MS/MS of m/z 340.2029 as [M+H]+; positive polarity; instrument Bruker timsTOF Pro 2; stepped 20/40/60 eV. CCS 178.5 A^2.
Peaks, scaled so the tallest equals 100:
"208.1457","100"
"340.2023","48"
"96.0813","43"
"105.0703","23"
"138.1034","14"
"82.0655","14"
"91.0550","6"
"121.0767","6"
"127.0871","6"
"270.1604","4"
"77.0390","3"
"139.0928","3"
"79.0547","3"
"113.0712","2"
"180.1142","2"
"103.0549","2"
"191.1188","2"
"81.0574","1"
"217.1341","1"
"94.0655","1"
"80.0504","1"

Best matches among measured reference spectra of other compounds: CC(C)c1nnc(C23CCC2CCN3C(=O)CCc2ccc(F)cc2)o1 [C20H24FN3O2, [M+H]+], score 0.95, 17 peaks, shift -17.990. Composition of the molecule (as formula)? C20H25N3O2. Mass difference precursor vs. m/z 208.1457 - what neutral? C9H8O. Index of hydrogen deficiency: 10. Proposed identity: rac-3-phenyl-1-[(1R,5R)-1-[5-(propan-2-yl)-1,3,4-oxadiazol-2-yl]-2-azabicyclo[3.2.0]heptan-2-yl]propan-1-one. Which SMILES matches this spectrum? CC(C)c1nnc(C23CCC2CCN3C(=O)CCc2ccccc2)o1.
